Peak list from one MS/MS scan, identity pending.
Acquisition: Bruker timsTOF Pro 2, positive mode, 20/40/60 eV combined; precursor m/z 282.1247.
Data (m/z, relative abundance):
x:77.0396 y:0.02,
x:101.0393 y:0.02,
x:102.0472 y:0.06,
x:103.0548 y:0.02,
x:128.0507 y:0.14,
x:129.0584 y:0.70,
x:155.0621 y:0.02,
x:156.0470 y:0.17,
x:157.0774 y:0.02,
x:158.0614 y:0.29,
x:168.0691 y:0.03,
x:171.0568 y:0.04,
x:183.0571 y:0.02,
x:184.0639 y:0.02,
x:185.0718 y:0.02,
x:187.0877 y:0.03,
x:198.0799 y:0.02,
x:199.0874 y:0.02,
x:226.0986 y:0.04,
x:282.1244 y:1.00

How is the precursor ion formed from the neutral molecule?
[M+H]+
Neutral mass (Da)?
281.1164
Propose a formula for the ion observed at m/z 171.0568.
C10H7N2O+
Give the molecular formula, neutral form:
C16H15N3O2
Which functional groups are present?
amide; benzene ring; pyridine
SMILES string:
Cc1cc(CN(C)C(=O)c2cccc3ncccc23)no1
Identified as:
N-methyl-N-[(5-methyl-1,2-oxazol-3-yl)methyl]quinoline-5-carboxamide
